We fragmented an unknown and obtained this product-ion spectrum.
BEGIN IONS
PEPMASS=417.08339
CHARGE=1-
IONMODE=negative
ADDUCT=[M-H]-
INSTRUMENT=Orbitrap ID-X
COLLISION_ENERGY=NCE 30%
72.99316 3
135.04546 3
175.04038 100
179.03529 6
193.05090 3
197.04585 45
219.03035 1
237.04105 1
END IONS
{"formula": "C20H18O10", "name": "Salvianolic acid D", "smiles": "O=C(O)Cc1c(C=CC(=O)OC(Cc2ccc(O)c(O)c2)C(=O)O)ccc(O)c1O", "main_genus": "Salvia"}
